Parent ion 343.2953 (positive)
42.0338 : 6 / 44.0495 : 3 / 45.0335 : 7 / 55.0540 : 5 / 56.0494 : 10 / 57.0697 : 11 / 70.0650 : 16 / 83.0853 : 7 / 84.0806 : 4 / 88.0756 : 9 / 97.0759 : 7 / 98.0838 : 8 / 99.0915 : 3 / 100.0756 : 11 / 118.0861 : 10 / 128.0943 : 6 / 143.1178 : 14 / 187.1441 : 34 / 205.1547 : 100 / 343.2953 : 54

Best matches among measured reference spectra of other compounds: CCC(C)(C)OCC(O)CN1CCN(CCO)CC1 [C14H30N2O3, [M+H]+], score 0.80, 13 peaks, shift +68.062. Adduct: [M+H]+. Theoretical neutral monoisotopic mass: 342.2882. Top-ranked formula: C19H38N2O3. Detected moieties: alcohol, tertiary amine, piperazine. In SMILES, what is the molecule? CC(C)(C)C1CCC(OCC(O)CN2CCN(CCO)CC2)CC1. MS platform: Orbitrap ID-X, MSn scans merged into one pseudo-MS2. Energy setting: NCE 20/40/45/60 merged.
